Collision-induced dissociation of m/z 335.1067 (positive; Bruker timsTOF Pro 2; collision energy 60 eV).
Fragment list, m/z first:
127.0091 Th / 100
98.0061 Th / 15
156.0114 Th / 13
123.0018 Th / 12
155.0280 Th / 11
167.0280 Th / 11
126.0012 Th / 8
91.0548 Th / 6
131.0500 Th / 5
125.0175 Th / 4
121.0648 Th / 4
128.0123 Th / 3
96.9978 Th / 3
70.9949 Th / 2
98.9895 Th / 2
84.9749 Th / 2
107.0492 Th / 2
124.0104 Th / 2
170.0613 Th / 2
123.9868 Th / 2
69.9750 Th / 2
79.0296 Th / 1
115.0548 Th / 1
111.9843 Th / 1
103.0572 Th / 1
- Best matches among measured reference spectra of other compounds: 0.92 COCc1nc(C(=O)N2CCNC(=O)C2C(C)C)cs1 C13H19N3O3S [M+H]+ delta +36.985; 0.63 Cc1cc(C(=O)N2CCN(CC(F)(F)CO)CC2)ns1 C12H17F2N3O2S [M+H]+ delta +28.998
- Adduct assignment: [M+H]+
- Which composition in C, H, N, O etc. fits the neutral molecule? C16H18N2O4S
- Which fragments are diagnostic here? 91.0548 = benzyl/tropylium
- SMILES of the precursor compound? COCc1nc(C(=O)N2CCOc3ccccc3C2CO)cs1
